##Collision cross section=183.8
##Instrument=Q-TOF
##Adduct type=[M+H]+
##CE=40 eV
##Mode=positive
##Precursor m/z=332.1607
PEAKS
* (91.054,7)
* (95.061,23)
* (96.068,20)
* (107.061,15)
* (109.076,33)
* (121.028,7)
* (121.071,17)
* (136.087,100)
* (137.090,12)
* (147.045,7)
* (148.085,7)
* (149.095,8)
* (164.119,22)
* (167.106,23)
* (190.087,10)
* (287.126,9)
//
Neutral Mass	331.1532
Fragments	190.087 C11H12NO2+, 164.119 C9H14N3+, 147.045 C9H7O2+, 136.087 C7H10N3+, 109.076 C6H9N2+, 107.061 C6H7N2+, 96.068 C5H8N2+, 95.061 C5H7N2+
Formula	C17H21N3O4
Smiles	Cn1cc(C2CN(CCOc3cccc(C(=O)O)c3)CCO2)cn1
